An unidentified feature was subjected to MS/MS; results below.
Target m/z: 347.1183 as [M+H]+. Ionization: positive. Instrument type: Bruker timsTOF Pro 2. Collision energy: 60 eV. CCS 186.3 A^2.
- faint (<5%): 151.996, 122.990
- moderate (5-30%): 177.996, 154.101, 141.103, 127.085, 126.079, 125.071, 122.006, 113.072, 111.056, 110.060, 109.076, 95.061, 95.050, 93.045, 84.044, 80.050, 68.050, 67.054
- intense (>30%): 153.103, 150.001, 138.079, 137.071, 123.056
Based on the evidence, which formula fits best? C16H18N4O3S
Tentative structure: CCc1nn(C)c(OC)c1CNC(=O)c1cnc(-c2ccco2)s1
